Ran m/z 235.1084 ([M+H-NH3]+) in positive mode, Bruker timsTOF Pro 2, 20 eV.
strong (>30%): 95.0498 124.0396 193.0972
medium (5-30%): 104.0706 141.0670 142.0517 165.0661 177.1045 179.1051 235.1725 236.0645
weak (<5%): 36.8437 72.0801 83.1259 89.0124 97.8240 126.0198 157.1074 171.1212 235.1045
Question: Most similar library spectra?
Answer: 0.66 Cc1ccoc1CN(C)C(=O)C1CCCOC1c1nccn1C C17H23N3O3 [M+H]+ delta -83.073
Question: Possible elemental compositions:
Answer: C12H17N3O3 (+2.7 ppm), C10H19F2N3S (+3.6 ppm), C11H22ClNO3 (-4.6 ppm); 9 CHNOPSFCl formulas within 10 ppm
Question: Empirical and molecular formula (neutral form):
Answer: C12H17N3O3
Question: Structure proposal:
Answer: Cc1nc(C(=O)NC2(CC(N)=O)CCC2)c(C)o1
Question: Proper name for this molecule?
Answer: N-[1-(carbamoylmethyl)cyclobutyl]-2,5-dimethyl-1,3-oxazole-4-carboxamide
